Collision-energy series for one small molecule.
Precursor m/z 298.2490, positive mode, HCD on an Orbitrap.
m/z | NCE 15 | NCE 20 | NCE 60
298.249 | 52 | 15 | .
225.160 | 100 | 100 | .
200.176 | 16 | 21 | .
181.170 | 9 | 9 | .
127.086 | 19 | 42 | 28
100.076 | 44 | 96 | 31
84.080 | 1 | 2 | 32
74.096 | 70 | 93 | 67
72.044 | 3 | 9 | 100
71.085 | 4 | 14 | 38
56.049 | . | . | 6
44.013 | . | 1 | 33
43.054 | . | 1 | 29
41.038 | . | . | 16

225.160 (C12H21N2O2+) rules the low-energy spectrum, and 72.044 (C3H6NO+) rules the high-energy one.
{"adduct": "[M+H]+", "fragments": "225.160 C12H21N2O2+, 200.176 C10H22N3O+, 127.086 C6H11N2O+, 100.076 C5H10NO+, 84.080 C5H10N+, 74.096 C4H12N+, 72.044 C3H6NO+, 71.085 C5H11+", "formula": "C16H31N3O2", "smiles": "CCC(CC)C(=O)N1CCC(NC(=O)N(CC)CC)CC1"}
